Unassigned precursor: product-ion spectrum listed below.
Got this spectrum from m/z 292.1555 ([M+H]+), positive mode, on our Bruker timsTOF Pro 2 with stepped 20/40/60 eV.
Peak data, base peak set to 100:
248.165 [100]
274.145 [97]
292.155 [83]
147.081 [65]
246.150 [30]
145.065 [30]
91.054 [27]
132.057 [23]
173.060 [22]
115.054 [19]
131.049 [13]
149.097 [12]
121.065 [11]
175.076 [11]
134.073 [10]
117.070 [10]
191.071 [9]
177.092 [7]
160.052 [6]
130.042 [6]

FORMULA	C16H21NO4
SMILES	CCCCN1C(=O)CC(C(=O)O)C1c1ccc(OC)cc1
